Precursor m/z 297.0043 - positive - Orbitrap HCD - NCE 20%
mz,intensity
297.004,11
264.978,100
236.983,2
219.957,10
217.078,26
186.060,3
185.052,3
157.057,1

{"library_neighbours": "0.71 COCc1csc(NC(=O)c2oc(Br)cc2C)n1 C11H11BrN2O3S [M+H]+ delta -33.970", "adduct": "[M+H]+", "formula": "C9H11BrF2N2O2", "fragments": "264.978 C8H8BrF2N2O+; 219.957 C7H5BrF2N+; 217.078 C9H11F2N2O2+; 186.060 C8H8F2N2O+", "neutral_losses": "CH4O (methanol) to 264.978; BrH (hydrogen bromide) to 217.078", "groups": "ester; methoxy; primary amine; aryl bromide", "smiles": "COC(=O)c1cc(Br)cn1CC(F)(F)CN"}
